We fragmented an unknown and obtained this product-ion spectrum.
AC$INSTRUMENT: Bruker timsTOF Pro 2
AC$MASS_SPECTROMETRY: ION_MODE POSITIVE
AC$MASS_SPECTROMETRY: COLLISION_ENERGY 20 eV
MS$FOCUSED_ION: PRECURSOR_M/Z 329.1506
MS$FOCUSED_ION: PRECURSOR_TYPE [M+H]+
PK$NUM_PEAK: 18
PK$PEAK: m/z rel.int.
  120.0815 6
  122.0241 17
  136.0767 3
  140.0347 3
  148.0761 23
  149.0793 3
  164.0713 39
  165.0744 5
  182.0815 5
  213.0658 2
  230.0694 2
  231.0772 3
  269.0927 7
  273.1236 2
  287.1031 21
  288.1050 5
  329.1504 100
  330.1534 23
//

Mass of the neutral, [M+H]+ basis: 329.1506 - 1.0073 = 328.1433 Da
50 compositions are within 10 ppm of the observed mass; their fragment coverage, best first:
C11H20N8O2S +1.0 ppm, 80%
C13H21ClN6O2 +5.7 ppm, 80%
C18H20N2O4 +3.1 ppm, 79%
Tie-break: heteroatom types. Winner C18H20N2O4 (+3.1 ppm, RDBE 10); runner-up C11H20N8O2S needs more element kinds.
So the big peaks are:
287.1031 C15H15N2O4+, loss of propene (C3H6)
269.0927 C15H13N2O3+, loss of C3H8O
164.0713 C9H10NO2+, loss of C9H11NO2
148.0761 C9H10NO+, loss of C9H11NO3
136.0767 C8H10NO+, loss of C10H11NO3
122.0241 C6H4NO2+, loss of C12H17NO2
120.0815 C8H10N+, loss of C10H11NO4
Give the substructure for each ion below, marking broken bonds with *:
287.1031 *n1ccc(C(=O)Nc2ccccc2OC2COC2)cc1=O
269.0927 *Oc1ccccc1NC(=O)c1ccn(C(C)C)c(=O)c1
136.0767 *c1ccn(C(C)C)c(=O)c1
122.0241 *C(=O)c1ccn(*)c(=O)c1
Everything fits c1(C(=O)Nc2ccccc2OC2COC2)ccn(C(C)C)c(=O)c1, a C18H20N2O4 molecule.
